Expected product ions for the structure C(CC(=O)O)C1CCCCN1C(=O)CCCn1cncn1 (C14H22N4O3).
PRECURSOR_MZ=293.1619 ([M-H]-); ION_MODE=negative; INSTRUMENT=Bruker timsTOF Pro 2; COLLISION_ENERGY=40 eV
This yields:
m/z 68.026; 9 [C2H2N3-] / 110.098; 14 [C7H12N-] / 138.092; 15 [C8H12NO-] / 156.103; 100 [C8H14NO2-]
CCS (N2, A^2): 168.7
